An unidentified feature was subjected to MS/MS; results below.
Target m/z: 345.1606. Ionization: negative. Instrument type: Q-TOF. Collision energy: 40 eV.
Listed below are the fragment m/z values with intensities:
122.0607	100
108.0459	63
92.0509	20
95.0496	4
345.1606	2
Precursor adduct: [M-H]-. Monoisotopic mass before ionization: 346.1681. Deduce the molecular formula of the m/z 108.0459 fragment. C6H6NO-. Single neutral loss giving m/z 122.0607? C15H13NO. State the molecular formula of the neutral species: C22H22N2O2. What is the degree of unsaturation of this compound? 13. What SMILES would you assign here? Cc1ccn(CC(=O)NC(C)(c2ccccc2)c2ccccc2)c(=O)c1. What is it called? N-(1,1-diphenylethyl)-2-(4-methyl-2-oxo-1,2-dihydropyridin-1-yl)acetamide.
